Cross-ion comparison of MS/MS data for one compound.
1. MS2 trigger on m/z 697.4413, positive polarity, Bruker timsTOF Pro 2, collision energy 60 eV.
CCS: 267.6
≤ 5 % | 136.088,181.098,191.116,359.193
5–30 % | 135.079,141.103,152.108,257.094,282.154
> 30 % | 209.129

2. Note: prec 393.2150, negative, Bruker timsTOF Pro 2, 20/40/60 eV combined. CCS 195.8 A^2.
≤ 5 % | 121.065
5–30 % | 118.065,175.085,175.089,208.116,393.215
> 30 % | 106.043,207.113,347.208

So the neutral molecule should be 348.2170 from 697.4413 as [2M+H]+, 348.2168 from 393.2150 as [M+HCOO]-.
Determine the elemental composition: C18H28N4O3
Write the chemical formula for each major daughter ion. from the [2M+H]+ precursor, 209.129 C11H17N2O2+; 152.108 C9H14NO+; 141.103 C7H13N2O+; 136.088 C7H10N3+; 135.079 C9H11O+
Structure, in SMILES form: COc1ccccc1CCNC(=O)CNC(=O)NC1CCC(N)CC1
Library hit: 2-{[(4-aminocyclohexyl)carbamoyl]amino}-N-[2-(2-methoxyphenyl)ethyl]acetamide
